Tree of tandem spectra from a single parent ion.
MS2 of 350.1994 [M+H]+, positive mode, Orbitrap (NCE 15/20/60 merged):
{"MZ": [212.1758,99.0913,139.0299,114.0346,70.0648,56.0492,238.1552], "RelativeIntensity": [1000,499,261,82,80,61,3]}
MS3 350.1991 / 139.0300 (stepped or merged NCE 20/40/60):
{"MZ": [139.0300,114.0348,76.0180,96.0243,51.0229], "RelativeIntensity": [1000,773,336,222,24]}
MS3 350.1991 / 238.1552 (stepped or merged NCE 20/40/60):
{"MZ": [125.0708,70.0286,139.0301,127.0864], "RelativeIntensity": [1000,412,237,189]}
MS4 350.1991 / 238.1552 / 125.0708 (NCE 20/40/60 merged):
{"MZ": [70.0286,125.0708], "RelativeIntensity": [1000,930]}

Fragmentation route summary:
C17H25FN5O2+, minus C11H21N3O gives C6H4FN2O+
C17H25FN5O2+, minus C5H5FN2 gives C12H20N3O2+, minus C6H11NO gives C6H9N2O+
FORMULA: C17H24FN5O2
SMILES: C(=O)(CN1CCN(C(=O)Nc2ccc(F)cn2)CC1)N1CCCCC1
